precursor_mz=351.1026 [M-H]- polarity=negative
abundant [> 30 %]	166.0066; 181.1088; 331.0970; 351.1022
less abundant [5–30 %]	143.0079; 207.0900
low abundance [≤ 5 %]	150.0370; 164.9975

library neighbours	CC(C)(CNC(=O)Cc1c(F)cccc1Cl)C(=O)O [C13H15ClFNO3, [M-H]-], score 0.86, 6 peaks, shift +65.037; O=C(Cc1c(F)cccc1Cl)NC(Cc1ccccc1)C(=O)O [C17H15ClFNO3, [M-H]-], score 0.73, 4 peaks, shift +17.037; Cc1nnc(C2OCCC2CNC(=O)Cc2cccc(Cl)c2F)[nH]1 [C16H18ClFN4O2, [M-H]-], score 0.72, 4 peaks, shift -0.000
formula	C16H18ClFN4O2
fragments	331.0970 C16H16ClN4O2-; 181.1088 C8H13N4O-; 166.0066 C8H5ClNO-
smiles	Cc1nnc(C2OCCC2CNC(=O)Cc2c(F)cccc2Cl)[nH]1
instrument	Bruker timsTOF Pro 2
collision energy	20 eV
ccs	190.7
